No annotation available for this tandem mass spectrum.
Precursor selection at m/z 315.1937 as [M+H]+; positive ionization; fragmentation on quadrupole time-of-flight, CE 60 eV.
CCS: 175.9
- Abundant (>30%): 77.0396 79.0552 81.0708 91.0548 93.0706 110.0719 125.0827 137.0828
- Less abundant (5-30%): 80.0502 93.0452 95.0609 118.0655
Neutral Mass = 314.1855
Precursor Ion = C16H23N6O+
Fragments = 137.0828 C6H9N4+, 110.0719 C5H8N3+, 91.0548 C7H7+
Formula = C16H22N6O
Rdbe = 9
Groups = aniline nitrogen, pyrrolidine
Smiles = CCc1nnc(C23CCCC2CN(c2nnc(C)c(C)n2)C3)o1
